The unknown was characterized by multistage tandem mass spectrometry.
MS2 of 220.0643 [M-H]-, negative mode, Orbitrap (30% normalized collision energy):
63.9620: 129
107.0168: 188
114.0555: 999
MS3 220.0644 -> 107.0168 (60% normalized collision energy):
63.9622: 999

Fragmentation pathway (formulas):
C8H14NO4S- -(C5H7NO2)-> C3H7O2S-
Top-ranked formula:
C8H15NO4S
Candidate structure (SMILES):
CCCS(=O)(=O)N1CCCC1C(=O)O
